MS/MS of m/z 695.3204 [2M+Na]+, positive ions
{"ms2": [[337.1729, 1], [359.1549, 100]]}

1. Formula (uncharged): C18H22F2N2O2
2. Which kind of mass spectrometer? Bruker timsTOF Pro 2
3. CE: 20 eV
4. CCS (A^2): 248.0
